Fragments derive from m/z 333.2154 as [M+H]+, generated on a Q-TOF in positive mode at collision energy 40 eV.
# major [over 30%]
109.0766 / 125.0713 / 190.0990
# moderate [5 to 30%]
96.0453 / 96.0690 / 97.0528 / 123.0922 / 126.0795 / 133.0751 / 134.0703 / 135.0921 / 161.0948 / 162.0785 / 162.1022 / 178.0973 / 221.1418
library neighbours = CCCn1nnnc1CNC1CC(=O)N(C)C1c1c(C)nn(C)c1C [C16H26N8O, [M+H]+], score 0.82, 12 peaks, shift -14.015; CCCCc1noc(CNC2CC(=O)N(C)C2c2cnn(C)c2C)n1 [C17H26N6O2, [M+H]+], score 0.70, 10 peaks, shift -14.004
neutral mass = 332.2073
candidate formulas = C14H28F4N2O2 (-1.7 ppm), C15H24N8O (+2.5 ppm), C15H32N4S2 (+3.9 ppm); 17 CHNOPSFCl formulas within 10 ppm
formula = C15H24N8O
fragments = 190.0990 C10H12N3O+, 125.0713 C6H9N2O+, 109.0766 C6H9N2+
smiles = n1nnc(CNC2CC(=O)N(C)C2c2cnn(C)c2C)n1CCC
